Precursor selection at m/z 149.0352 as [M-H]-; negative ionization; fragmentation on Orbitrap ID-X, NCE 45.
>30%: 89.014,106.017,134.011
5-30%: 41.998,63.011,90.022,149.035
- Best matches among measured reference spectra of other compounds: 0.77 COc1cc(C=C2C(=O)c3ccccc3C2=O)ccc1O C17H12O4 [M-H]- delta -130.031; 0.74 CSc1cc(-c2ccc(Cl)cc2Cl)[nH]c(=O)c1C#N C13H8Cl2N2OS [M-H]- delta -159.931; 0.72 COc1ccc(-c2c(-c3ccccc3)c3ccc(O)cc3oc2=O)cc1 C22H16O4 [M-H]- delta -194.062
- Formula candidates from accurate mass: C7H6N2O2 (-3.0 ppm)
- Elemental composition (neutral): C7H6N2O2
- Which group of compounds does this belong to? Organoheterocyclic compounds / Pyridines and derivatives
- NP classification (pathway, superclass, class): Alkaloids / Nicotinic acid alkaloids / Pyridine alkaloids
- Can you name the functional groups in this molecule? methoxy; nitrile; pyridine
- Annotation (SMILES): COc1cc[nH]c(=O)c1C#N
- Name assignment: 3-Pyridinecarbonitrile, 1,2-dihydro-4-methoxy-2-oxo-
- Genus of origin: Ricinus
